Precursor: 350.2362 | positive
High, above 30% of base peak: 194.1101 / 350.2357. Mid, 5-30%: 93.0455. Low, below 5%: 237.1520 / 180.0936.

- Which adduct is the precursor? [M+H]+
- Empirical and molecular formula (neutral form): C18H28FN5O
- Which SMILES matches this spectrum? n1cncc(CN2CC(F)CC2CN(C)CC(=O)N2CCCCC2)c1
- Which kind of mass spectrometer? Bruker timsTOF Pro 2
- Which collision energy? 20/40/60 eV combined
- CCS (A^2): 181.6
